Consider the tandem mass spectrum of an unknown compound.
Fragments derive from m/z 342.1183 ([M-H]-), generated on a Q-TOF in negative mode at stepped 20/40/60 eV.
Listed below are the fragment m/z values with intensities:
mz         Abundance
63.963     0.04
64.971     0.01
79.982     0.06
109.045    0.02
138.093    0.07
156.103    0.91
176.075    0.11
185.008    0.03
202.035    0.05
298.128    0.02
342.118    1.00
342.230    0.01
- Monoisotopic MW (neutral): 343.1254
- Parent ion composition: C16H21FNO4S-
- Which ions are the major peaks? 202.035 C8H9FNO2S-; 176.075 C7H14NO2S-; 156.103 C8H14NO2-; 138.093 C8H12NO-; 79.982 H2NO2S-
- Interpret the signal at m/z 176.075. C7H14NO2S-
- Name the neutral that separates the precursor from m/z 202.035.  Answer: C8H12O2
- Suggest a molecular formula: C16H22FNO4S
- Hydrogen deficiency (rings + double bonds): 6
- Which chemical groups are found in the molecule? carboxylic acid, sulfonamide, benzene ring, aryl fluoride
- Which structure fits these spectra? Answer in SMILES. Cc1cc(F)ccc1CS(=O)(=O)NC1CCCCC1CC(=O)O
